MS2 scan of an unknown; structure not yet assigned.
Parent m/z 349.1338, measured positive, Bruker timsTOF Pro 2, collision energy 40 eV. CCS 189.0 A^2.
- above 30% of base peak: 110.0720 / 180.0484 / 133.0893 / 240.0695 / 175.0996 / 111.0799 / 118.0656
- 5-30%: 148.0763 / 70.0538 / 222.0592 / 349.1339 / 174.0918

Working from [M+H]+: M = 349.1338 - 1.0073 = 348.1265 Da.
Considering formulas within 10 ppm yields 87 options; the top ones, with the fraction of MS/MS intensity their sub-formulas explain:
C11H15F3N8O2 -1.4 ppm, 100%
C14H14F2N8O +1.9 ppm, 100%
C16H20N4O3S +2.6 ppm, 100%
C14H17FN8S -4.5 ppm, 100%
Spectrum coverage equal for C16H20N4O3S and C11H15F3N8O2. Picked C16H20N4O3S, +2.6 ppm, RDBE 9.
Sub-formulas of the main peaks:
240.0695 C11H14NO3S+, loss of C5H7N3
222.0592 C11H12NO2S+, loss of C5H9N3O
180.0484 C9H10NOS+, loss of C7H11N3O2
148.0763 C9H10NO+, loss of C7H11N3O2S
133.0893 C9H11N+, loss of C7H10N3O3S
118.0656 C8H8N+, loss of C8H13N3O3S
110.0720 C5H8N3+, loss of C11H13NO3S
The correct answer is 1-acetyl-N-(3,5-dimethyl-1H-pyrazol-4-yl)-2-methyl-2,3-dihydro-1H-indole-5-sulfonamide, C16H20N4O3S, SMILES O=S(=O)(Nc1c(C)n[nH]c1C)c1ccc2c(c1)CC(C)N2C(C)=O.
